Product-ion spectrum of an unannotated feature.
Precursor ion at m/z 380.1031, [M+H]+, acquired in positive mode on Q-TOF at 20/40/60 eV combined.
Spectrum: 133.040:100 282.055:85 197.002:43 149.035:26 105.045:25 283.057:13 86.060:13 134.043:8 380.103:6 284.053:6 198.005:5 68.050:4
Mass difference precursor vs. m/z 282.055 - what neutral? C4H6N2O. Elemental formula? C15H17N5O5S. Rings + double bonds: 10. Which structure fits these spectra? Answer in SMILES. CCc1noc(C2CC(O)CN2S(=O)(=O)c2ccc3[nH]c(=O)[nH]c3c2)n1.
